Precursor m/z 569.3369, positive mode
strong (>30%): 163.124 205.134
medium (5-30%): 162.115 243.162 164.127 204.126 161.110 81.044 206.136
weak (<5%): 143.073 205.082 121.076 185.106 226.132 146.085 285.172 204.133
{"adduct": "[2M+H]+", "formula": "C16H20N4O", "smiles": "c1cccc2c1N(Cc1cc[nH]n1)CC(C)CN2C(C)=O", "instrument": "Bruker timsTOF Pro 2", "collision_energy": "60 eV", "ccs": "227.1"}
